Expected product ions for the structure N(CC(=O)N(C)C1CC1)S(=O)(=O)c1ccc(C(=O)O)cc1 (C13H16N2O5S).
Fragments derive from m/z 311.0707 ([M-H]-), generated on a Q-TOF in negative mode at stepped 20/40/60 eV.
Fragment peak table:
227.049 100 C9H11N2O3S-
141.001 69 C6H5O2S-
267.081 45 C12H15N2O3S-
311.070 39 C13H15N2O5S-
156.011 16 C6H6NO2S-
92.050 6 C6H6N-
139.993 6 C6H4O2S-
163.087 3
77.039 3 C6H5-
CCS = 175.5
